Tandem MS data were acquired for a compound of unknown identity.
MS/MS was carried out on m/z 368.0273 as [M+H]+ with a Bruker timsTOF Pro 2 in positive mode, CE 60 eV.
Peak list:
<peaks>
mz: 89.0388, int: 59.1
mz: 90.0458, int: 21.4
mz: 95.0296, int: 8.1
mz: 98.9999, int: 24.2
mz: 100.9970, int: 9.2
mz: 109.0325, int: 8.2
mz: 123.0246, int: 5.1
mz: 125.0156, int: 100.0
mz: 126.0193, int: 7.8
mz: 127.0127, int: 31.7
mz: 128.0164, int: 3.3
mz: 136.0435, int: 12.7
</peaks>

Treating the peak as [M+H]+ leaves a neutral of 368.0273 - 1.0073 = 367.0200 Da.
Mass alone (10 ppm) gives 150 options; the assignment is C15H11ClFN3O3S, error +1.8 ppm, RDBE 11.
Fragment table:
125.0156 C7H6Cl+, loss of C8H6FN3O3S; chlorobenzyl
95.0296 C6H4F+, loss of C9H8ClN3O3S
89.0388 C7H5+, loss of C8H7ClFN3O3S
Bond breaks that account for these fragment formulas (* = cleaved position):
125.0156 *c1ccc(C)c(Cl)c1
95.0296 *c1ccc(F)cc1
89.0388 *c1ccc(C)c(*)c1
ID: Cc1ccc(S(=O)(=O)Nc2nnc(-c3ccc(F)cc3)o2)cc1Cl  FORMULA: C15H11ClFN3O3S
